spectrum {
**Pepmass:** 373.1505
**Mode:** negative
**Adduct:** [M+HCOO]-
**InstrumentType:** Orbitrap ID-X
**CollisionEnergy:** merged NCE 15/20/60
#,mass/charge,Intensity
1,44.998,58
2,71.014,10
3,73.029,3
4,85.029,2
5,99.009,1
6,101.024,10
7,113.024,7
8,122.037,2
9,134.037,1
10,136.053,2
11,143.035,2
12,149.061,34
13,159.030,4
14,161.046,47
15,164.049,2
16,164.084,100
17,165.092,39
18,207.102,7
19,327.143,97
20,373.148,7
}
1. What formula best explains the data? C16H24O7
2. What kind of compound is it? Organic oxygen compounds > Organooxygen compounds > Carbohydrates and carbohydrate conjugates
3. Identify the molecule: Zataroside B
4. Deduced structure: Cc1cc(O)c(C(C)C)cc1OC1OC(CO)C(O)C(O)C1O
5. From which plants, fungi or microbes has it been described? Origanum vulgare, Origanum syriacum
